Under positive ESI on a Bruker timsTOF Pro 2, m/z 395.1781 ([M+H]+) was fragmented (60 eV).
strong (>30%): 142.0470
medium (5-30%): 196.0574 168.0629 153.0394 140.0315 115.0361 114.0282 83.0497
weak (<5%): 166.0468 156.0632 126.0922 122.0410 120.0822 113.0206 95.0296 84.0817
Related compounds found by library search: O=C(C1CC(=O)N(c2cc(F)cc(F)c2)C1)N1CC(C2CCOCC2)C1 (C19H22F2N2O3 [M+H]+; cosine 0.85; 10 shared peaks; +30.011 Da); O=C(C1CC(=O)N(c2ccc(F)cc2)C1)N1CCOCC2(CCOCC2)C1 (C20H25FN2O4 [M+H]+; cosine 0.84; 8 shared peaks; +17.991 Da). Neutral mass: 394.1704. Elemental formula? C20H24F2N2O4. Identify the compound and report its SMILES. CCC1CN(C(=O)C2CC(=O)N(c3cc(F)cc(F)c3)C2)CC2(CCOC2)O1. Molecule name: 1-(3,5-difluorophenyl)-4-{7-ethyl-2,6-dioxa-9-azaspiro[4.5]decane-9-carbonyl}pyrrolidin-2-one.
